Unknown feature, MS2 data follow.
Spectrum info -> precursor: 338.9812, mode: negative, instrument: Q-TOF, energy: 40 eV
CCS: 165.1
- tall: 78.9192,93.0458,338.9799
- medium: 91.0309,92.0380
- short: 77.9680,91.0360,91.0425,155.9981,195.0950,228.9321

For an [M-H]- ion, the uncharged species has mass 338.9812 + 1.0073 = 339.9885 Da.
Allowing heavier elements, C13H13BrN2O2S fits at +1.1 ppm (RDBE 8).
Fragment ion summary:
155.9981 C5H4N2O2S-, loss of C8H8Br
93.0458 C5H5N2-, loss of C8H7BrO2S
92.0380 C5H4N2-, loss of C8H8BrO2S
91.0309 C5H3N2-, loss of C8H9BrO2S
78.9192 Br-, loss of C13H12N2O2S; bromide
Best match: Cc1cc(C)c(S(=O)(=O)Nc2cccnc2)cc1Br [C13H13BrN2O2S]
